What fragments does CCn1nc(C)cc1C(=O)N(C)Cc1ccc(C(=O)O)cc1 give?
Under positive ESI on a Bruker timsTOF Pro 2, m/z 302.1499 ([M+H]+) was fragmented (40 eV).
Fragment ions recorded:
mz,intensity,formula
77.039,3,C6H5+
107.050,64,C7H7O+
109.040,34,C5H5N2O+
135.045,100,C8H7O2+
137.072,2,C7H9N2O+
146.061,3,C9H8NO+
